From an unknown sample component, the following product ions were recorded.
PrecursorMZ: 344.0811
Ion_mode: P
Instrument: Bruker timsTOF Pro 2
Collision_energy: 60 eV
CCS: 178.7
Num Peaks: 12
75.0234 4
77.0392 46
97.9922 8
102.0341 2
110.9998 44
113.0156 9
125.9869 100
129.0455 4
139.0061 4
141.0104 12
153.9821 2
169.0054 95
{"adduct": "[M+H]+", "neutral_mass": "343.0724", "precursor_ion": "C17H15ClN3O3+", "fragments": "169.0054 C8H6ClO2+; 141.0104 C7H6ClO+; 129.0455 C8H5N2+; 113.0156 C6H6Cl+; 110.9998 C6H4Cl+; 97.9922 C5H3Cl+; 77.0392 C6H5+; 75.0234 C6H3+", "diagnostic_ions": "77.0392 = phenyl", "formula": "C17H14ClN3O3", "rdbe": "12", "groups": "ester; methoxy; benzene ring; pyrimidine; aryl chloride", "smiles": "COc1ccc(C(=O)OCc2nc(N)c3ccccc3n2)c(Cl)c1"}
